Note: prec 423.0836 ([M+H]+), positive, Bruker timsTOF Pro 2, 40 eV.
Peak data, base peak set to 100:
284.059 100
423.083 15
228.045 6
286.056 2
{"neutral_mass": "422.0757", "formula": "C19H14ClF3N4O2", "name": "1-[1-(4-chlorophenyl)-1H-1,3-benzodiazole-6-carbonyl]-3-(2,2,2-trifluoroethyl)imidazolidin-4-one", "smiles": "O=C1CN(C(=O)c2ccc3ncn(-c4ccc(Cl)cc4)c3c2)CN1CC(F)(F)F"}
